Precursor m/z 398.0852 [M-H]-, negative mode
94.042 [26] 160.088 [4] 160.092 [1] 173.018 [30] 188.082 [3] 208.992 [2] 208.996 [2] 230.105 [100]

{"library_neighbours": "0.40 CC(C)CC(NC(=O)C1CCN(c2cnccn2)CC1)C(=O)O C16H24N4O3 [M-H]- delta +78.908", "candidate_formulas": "C11H24F2NO8PS (-0.9 ppm), C19H18ClN5OS (+1.0 ppm), C14H13ClF3N9 (-2.4 ppm), C17H22NO6PS (+4.8 ppm), C12H23ClN5O4PS (+7.0 ppm); 184 CHNOPSFCl formulas within 10 ppm", "formula": "C19H18ClN5OS", "fragments": "173.018 C9H5N2S-; 160.088 C9H10N3-", "name": "N-[4-(2-chlorophenyl)-1,3-thiazol-2-yl]-1-(pyrazin-2-yl)piperidine-4-carboxamide", "smiles": "O=C(Nc1nc(-c2ccccc2Cl)cs1)C1CCN(c2cnccn2)CC1", "instrument": "Bruker timsTOF Pro 2", "collision_energy": "60 eV", "ccs": "202.4"}
